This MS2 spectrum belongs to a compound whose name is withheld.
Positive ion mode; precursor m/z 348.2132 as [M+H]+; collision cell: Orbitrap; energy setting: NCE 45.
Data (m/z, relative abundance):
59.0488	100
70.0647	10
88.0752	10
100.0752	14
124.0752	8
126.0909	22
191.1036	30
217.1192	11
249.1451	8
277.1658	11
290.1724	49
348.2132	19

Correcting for [M+H]+, the parent compound comes out at 348.2132 - 1.0073 = 347.2059 Da.
Mass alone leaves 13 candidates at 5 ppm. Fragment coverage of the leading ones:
C16H33N3OS2 -1.7 ppm, 85%
C16H25N7O2 -3.0 ppm, 100%
C18H28F3NO2 -3.7 ppm, 96%
Best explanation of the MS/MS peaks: C16H25N7O2 (-3.0 ppm, RDBE 8).
Fragments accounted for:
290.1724 C13H20N7O+, loss of C3H6O
249.1451 C11H17N6O+, loss of C5H9NO
217.1192 C10H13N6+, loss of C6H13NO2
191.1036 C8H11N6+, loss of C8H15NO2
126.0909 C7H12NO+, loss of C9H14N6O
100.0752 C5H10NO+, loss of C11H16N6O; methylene-morpholinium
88.0752 C4H10NO+, loss of C12H16N6O
70.0647 C4H8N+, loss of C12H18N6O2
59.0488 C3H7O+, loss of C13H19N7O
Compound: COCCn1c(-c2ccnn2C)nnc1N1CCN2CCOCC2C1; Formula: C16H25N7O2
